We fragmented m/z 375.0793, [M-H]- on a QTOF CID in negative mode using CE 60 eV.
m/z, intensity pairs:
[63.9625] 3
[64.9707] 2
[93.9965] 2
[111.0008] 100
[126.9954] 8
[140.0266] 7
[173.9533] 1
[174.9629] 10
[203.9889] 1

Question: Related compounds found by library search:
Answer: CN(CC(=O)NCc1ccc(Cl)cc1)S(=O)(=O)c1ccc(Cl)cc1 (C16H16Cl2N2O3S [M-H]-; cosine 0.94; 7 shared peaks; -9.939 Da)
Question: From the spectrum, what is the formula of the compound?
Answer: C15H21ClN2O5S
Question: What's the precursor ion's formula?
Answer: C15H20ClN2O5S-
Question: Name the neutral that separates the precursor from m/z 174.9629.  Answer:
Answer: C9H16N2O3
Question: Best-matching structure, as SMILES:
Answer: COC1CC(CN(C)S(=O)(=O)c2ccc(C(=O)O)cc2Cl)N(C)C1
